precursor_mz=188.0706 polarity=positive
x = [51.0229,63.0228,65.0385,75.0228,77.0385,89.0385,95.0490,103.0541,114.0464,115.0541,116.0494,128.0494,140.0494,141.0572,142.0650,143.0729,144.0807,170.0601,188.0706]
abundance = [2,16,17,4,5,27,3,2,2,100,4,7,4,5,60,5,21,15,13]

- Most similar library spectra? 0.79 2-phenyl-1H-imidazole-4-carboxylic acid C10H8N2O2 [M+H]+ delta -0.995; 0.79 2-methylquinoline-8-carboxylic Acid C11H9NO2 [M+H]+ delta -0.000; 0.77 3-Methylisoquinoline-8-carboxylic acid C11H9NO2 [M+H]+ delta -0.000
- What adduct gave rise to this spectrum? [M+H]+
- Deduce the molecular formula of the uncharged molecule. C11H9NO2
- Which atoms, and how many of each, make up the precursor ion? C11H10NO2+
- Major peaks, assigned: 170.0601 C11H8NO+, 144.0807 C10H10N+, 142.0650 C10H8N+
- Which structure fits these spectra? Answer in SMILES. Cc1nc2ccccc2cc1C(=O)O
- Best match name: 2-Methylquinoline-3-carboxylic acid
- Instrument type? Orbitrap ID-X, MSn scans merged into one pseudo-MS2
- Which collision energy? NCE 20/40/45/60 merged
